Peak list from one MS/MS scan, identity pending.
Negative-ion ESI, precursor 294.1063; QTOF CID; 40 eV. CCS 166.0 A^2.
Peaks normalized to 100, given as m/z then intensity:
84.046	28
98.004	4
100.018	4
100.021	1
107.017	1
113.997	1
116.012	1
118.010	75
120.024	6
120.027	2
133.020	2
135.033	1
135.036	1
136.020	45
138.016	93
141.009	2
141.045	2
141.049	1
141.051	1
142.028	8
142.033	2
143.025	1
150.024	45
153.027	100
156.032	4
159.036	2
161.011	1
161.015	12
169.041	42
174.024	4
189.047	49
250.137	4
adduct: [M-H]-
formula: C14H15F2N3O2
smiles: N#Cc1cc(F)c(NCC(O)CN2CCCC2=O)c(F)c1
